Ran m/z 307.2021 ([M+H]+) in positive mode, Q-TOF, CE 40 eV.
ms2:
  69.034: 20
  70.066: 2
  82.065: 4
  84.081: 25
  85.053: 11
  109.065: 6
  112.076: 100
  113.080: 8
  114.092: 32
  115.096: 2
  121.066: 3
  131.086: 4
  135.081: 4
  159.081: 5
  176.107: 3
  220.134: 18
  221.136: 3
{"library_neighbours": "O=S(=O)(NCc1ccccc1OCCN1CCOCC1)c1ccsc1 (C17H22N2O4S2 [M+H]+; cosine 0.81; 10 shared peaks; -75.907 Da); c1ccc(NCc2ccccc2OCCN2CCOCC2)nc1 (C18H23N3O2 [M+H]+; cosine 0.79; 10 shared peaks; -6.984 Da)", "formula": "C17H26N2O3", "precursor_ion": "C17H27N2O3+", "fragments": "220.134 C13H18NO2+; 159.081 C11H11O+; 114.092 C6H12NO+; 112.076 C6H10NO+; 109.065 C7H9O+; 85.053 C4H7NO+; 84.081 C5H10N+; 69.034 C4H5O+", "rdbe": "6", "smiles": "Cc1ccccc1OCCCC(=O)NCCN1CCOCC1"}
